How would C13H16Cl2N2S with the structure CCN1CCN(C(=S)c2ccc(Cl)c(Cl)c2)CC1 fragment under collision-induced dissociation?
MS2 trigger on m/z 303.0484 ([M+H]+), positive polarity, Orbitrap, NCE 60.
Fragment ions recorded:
**tall (30-100%)** 188.933 [C7H3Cl2S+]
**medium (5-30%)** 61.011,72.081 [C4H10N+],170.976,171.972,197.987,231.975 [C9H8Cl2NS+],242.967 [C10H7Cl2NS+],257.991 [C11H10Cl2NS+]
**short (0-5%)** 44.049 [C2H6N+]
